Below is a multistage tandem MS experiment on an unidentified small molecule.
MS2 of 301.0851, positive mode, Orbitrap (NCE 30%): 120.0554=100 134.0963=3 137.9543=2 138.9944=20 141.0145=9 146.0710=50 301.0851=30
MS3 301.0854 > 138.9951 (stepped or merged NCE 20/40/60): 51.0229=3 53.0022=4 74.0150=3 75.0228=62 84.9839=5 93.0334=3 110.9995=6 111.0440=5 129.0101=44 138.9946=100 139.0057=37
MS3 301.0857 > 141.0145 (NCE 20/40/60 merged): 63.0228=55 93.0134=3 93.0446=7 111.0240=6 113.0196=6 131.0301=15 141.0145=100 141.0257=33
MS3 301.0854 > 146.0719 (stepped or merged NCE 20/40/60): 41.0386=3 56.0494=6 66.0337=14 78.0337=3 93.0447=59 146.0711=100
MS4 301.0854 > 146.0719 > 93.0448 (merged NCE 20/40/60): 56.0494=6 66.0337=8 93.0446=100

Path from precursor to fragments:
C15H14ClN4O+ -(C8H10N4)-> C7H4ClO+
C15H14ClN4O+ -(C7H6ClNO)-> C8H8N3+ -(C3H3N)-> C5H5N2+
Adduct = [M+H]+
Formula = C15H13ClN4O
Smiles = CC(NC(=O)c1ccc(Cl)cc1)c1nnc2ccccn12
